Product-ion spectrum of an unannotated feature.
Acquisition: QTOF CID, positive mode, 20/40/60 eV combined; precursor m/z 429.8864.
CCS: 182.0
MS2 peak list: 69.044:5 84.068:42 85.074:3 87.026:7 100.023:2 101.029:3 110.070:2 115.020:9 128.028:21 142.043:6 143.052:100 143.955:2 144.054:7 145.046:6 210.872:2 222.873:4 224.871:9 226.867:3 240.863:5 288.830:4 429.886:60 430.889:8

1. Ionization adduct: [M+H]+
2. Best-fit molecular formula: C11H10BrCl2N3O2S2
3. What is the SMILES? CC(C)c1nnc(NS(=O)(=O)c2cc(Br)c(Cl)cc2Cl)s1
